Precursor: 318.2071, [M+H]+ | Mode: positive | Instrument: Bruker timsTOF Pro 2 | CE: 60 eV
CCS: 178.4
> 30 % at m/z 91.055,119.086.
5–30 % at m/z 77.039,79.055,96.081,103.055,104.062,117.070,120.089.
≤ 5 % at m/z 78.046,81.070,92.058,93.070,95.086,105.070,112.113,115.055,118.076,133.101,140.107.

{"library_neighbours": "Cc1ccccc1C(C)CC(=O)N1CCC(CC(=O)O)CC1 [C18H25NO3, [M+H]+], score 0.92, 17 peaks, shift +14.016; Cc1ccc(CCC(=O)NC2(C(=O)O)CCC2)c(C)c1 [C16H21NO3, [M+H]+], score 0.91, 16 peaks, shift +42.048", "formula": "C19H27NO3", "precursor_ion": "C19H28NO3+", "rdbe": "7", "groups": "carboxylic acid; amide; benzene ring", "smiles": "Cc1ccc(CCC(=O)N2CCCC(CC(=O)O)CC2)c(C)c1"}
